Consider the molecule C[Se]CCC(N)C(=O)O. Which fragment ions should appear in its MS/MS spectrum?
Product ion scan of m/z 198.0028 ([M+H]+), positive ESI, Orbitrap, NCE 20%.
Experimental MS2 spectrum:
| m/z | rel. int. |
|---|---|
| 56.0495 | 97 |
| 74.0236 | 3 |
| 74.0600 | 7 |
| 85.0283 | 3 |
| 102.0549 | 27 |
| 108.9551 | 46 |
| 134.9707 | 19 |
| 151.9972 | 52 |
| 152.9813 | 3 |
| 180.9763 | 100 |
| 198.0029 | 6 |
